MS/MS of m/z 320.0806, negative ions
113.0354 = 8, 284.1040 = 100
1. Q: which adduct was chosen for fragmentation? [M+Cl]-
2. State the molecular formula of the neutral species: C15H15N3O3
3. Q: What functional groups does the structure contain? amide; benzene ring; pyridine
4. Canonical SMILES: CNC(=O)CNC(=O)c1ccnc(Oc2ccccc2)c1
5. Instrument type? Orbitrap ID-X
6. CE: NCE 20
